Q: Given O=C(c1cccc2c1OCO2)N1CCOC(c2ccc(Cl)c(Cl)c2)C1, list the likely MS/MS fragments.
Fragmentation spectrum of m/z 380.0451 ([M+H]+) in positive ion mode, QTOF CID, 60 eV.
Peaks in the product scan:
232.9933=2.6
228.0343=4.0
200.0398=2.5
199.0323=4.1
165.0701=20.2
149.0240=100.0
121.0288=16.1
77.0390=2.4
